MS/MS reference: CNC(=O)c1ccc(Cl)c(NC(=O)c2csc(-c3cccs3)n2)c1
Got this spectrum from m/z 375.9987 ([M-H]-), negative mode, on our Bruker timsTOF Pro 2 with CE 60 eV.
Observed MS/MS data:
151.9906 : 100 C7H3ClNO-
183.0323 : 27 C8H8ClN2O-
90.0351 : 18 C6H4N-
82.9972 : 16 C4H3S-
147.0576 : 9 C8H7N2O-
165.9774 : 7 C7H4NS2-
183.0120 : 5
126.0115 : 4 C6H5ClN-
131.0641 : 4
199.0004 : 3
80.9641 : 3
147.0691 : 3
CCS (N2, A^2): 192.4
